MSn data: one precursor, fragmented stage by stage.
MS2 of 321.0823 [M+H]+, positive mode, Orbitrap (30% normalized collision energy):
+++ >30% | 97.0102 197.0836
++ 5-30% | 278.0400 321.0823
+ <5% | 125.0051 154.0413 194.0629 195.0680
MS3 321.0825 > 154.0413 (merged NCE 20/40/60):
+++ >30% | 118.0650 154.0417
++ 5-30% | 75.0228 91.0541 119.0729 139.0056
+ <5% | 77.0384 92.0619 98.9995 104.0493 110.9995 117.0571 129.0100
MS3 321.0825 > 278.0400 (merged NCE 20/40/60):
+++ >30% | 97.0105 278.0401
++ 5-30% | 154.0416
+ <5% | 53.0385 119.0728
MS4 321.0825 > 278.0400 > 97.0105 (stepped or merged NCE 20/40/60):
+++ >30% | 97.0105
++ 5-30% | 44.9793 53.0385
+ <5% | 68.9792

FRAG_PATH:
C16H18ClN2OS+ -(C8H9NOS)-> C8H9ClN+
C16H18ClN2OS+ -(C2H5N)-> C14H13ClNOS+ -(C9H8ClNO)-> C5H5S+
- Proposed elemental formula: C16H17ClN2OS
- Resolved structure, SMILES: O=C(Cc1cccs1)N1CCN(c2cccc(Cl)c2)CC1
- Identify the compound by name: 1-(3-chlorophenyl)-4-(2-thienylacetyl)piperazine
